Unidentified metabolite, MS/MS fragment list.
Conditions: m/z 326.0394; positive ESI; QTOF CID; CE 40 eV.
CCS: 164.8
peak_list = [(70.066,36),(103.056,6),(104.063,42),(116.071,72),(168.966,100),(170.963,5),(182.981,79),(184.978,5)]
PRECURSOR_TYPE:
[M+H]+
Top-ranked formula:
C14H16BrNO3
Proposed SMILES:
O=C(O)C1CCCN1C(=O)CCc1ccc(Br)cc1
